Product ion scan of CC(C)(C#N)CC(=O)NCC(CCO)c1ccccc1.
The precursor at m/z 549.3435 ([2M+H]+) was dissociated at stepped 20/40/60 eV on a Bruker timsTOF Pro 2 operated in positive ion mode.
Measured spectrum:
127.087 Th, 14 | 131.084 Th, 3 | 148.112 Th, 5 | 166.124 Th, 3 |
229.132 Th, 5 | 257.165 Th, 25 | 275.176 Th, 100
Ion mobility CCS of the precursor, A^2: 233.8
